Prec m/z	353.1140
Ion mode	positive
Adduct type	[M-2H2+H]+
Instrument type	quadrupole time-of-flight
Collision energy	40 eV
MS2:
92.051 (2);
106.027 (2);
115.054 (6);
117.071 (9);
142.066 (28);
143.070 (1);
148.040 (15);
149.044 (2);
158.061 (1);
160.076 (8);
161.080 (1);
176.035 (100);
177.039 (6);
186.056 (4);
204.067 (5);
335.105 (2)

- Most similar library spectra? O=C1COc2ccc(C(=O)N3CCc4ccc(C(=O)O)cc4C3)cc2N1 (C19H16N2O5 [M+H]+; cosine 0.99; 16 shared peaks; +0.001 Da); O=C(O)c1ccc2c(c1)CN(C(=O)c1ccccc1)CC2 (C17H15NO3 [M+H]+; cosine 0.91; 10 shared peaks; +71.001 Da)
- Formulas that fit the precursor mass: C19H20N2O5 (+2.3 ppm), C17H25O6P (-2.4 ppm), C22H25ClS (+4.1 ppm); 79 CHNOPSFCl formulas within 10 ppm
- Assigned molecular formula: C19H20N2O5
- 2D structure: O=C(O)c1ccc(CNC(=O)C2CC(=O)N(CCc3ccccc3)C2)o1
- Which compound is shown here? 5-({[5-oxo-1-(2-phenylethyl)pyrrolidin-3-yl]formamido}methyl)furan-2-carboxylic acid
